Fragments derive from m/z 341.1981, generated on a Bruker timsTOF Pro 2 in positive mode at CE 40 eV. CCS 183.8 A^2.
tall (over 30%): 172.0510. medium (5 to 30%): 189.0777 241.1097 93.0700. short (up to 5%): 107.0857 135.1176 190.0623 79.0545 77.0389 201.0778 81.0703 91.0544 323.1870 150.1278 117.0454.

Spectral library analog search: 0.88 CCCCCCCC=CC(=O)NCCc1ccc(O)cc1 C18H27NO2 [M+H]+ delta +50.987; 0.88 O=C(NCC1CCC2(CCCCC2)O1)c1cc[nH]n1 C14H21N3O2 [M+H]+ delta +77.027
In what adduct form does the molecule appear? [M+H]+
Exact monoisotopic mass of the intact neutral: 340.1899
Suggest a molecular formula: C19H24N4O2
Annotate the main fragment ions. 241.1097 C13H13N4O+, 189.0777 C9H9N4O+, 172.0510 C9H6N3O+
Output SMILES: O=C(c1ncn(-c2ccccc2)n1)N1CCCC1C1CCCCC1O
Structure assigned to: 2-[1-(1-phenyl-1H-1,2,4-triazole-3-carbonyl)pyrrolidin-2-yl]cyclohexan-1-ol
